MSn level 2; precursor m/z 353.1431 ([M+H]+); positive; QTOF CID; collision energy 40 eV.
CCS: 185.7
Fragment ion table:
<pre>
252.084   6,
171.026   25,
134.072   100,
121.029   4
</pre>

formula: C16H18F2N4O3
smiles: COCc1nc2n(n1)CC(NC(=O)c1ccc(OC(F)F)cc1)CC2
